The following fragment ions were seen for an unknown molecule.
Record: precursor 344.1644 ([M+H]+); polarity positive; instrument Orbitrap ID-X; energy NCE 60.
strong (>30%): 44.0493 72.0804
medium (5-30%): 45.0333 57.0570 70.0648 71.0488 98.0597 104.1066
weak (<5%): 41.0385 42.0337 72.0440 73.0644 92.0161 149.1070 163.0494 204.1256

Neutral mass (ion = [M+H]+): 344.1644 - 1.0073 = 343.1571 Da.
With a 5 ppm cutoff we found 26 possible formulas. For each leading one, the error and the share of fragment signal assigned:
C14H23FN5O2P -0.6 ppm, 99%
C13H19F2N7O2 +0.9 ppm, 99%
C15H25N3O4S +1.6 ppm, 99%
C16H18FN7O +4.2 ppm, 99%
C15H25N3O4S and C13H19F2N7O2 tie on the fragments. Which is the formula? C15H25N3O4S (+1.6 ppm, RDBE 5).
Major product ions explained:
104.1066 C5H14NO+, loss of C10H12N2O3S
72.0804 C4H10N+, loss of C11H16N2O4S
71.0488 C4H7O+, loss of C11H19N3O3S
70.0648 C4H8N+, loss of C11H18N2O4S
44.0493 C2H6N+, loss of C13H20N2O4S
Annotation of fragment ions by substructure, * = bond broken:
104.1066 *N(C)CCCOC
72.0804 *CCCN(*)C
71.0488 *CCCOC
70.0648 *CCCN(*)C
Taken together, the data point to COCCCN(C)C(=O)Nc1ccc(S(=O)(=O)N(C)C)c(C)c1 (C15H25N3O4S).
